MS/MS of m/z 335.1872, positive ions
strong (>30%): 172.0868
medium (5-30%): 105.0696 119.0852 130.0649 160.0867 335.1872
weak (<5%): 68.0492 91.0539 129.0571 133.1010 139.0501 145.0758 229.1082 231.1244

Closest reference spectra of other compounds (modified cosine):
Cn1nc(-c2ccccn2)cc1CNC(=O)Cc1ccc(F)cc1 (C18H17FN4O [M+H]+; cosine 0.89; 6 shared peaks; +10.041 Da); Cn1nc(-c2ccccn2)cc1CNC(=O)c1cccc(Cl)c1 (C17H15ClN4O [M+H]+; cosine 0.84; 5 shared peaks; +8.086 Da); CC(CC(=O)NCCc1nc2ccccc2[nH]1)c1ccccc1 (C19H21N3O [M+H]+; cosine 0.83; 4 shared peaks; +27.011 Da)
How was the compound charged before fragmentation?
[M+H]+
What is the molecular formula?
C20H22N4O
Parent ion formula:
C20H23N4O+
What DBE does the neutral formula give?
12
Groups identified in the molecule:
amide; benzene ring; pyridine; pyrazole
Identify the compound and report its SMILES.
CCC(C(=O)NCc1cc(-c2ccccn2)nn1C)c1ccccc1
Instrument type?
Orbitrap ID-X
Which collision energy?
NCE 45
